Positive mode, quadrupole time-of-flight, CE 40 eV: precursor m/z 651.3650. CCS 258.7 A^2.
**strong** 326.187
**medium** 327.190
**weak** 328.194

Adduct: [2M+H]+
Formula: C19H23N3O2
Fragments: 326.187 C19H24N3O2+
